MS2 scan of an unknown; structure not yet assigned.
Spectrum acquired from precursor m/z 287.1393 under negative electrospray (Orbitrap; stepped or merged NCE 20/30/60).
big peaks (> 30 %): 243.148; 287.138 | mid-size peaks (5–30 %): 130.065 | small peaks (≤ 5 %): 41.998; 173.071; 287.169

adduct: [M-H]-
neutral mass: 288.1474
neutral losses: CO2 (carbon dioxide) to 243.148
formula: C16H20N2O3
rdbe: 8
groups: carboxylic acid; amide; benzene ring; indole
smiles: CCC(C)C(NC(=O)c1ccc2c(ccn2C)c1)C(=O)O
